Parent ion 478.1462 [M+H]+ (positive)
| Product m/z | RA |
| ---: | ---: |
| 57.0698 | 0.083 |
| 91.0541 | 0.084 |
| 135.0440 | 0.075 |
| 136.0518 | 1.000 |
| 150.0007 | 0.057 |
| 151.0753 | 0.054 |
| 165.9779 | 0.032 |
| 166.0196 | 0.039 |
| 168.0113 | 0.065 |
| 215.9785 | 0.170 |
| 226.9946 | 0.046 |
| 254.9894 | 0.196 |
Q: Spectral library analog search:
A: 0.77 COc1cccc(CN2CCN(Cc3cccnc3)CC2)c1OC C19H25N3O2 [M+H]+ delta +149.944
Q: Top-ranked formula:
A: C22H27N3O5S2
Q: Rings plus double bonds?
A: 11
Q: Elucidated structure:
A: CCCCN1C(SCC(=O)NCc2cccc(OC)c2OC)=NS(=O)(=O)c2ccccc21
Q: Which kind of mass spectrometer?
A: Orbitrap ID-X
Q: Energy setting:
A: 60% (normalized)
